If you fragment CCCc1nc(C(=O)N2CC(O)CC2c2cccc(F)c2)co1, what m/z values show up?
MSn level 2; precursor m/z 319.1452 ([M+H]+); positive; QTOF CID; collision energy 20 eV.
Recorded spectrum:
138.056	100
147.061	39 C10H8F+
155.082	42
156.066	9
179.082	8
197.093	84 C9H13N2O3+
301.136	40 C17H18FN2O2+
319.146	10 C17H20FN2O3+
